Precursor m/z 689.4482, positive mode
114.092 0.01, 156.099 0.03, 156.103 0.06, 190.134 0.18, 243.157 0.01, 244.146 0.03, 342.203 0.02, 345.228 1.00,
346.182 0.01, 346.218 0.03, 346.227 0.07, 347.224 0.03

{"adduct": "[2M+H]+", "formula": "C19H28N4O2", "precursor_ion": "C38H57N8O4+", "fragments": "345.228 C19H29N4O2+; 190.134 C11H16N3+; 156.103 C8H14NO2+", "groups": "amide; benzene ring; imidazole", "smiles": "CC(C)(C)C(=O)NCCC(=O)Nc1ccc2[nH]c(C(C)(C)C)nc2c1", "instrument": "Bruker timsTOF Pro 2", "collision_energy": "20/40/60 eV combined", "ccs": "267.6"}
